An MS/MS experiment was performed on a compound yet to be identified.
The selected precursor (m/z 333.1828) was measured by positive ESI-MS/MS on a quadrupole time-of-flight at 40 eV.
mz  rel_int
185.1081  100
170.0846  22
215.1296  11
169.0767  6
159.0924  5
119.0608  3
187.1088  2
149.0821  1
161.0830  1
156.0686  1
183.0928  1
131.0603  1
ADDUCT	[M+H]+
NEUTRAL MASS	332.1749
PRECURSOR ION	C19H21N6+
FRAGMENTS	215.1296 C12H15N4+; 185.1081 C12H13N2+; 170.0846 C11H10N2+
FORMULA	C19H20N6
RDBE	13
GROUPS	aniline nitrogen, nitrile, benzene ring, piperidine, imidazole
SMILES	Cc1nnc(N2CCCC(c3nc4ccccc4[nH]3)C2)c(C#N)c1C
